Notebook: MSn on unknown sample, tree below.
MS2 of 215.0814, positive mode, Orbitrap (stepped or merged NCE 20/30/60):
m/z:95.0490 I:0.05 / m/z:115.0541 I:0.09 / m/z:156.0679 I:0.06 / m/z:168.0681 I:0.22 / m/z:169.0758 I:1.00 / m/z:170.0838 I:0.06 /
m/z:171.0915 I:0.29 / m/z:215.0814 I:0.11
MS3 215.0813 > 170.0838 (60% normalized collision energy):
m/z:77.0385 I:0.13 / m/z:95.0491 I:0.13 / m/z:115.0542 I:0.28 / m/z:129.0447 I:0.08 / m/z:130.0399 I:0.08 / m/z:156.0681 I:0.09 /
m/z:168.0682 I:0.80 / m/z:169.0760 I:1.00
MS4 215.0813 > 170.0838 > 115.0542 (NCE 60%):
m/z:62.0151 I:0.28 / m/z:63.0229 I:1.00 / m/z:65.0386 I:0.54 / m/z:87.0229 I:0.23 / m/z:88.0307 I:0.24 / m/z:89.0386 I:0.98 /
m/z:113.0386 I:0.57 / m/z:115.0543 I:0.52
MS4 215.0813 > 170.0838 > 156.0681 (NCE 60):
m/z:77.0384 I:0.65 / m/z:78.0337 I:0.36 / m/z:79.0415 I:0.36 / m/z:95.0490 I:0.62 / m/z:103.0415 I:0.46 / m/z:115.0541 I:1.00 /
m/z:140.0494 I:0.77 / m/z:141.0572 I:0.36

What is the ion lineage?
C12H11N2O2+ -(CHO2)-> C11H10N2+ -(CH2)-> C10H8N2+
Which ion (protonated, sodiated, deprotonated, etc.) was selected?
[M+H]+
Provide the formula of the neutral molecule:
C12H10N2O2
Structure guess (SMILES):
C1CC1c1nc2ccccc2nc1C(=O)O
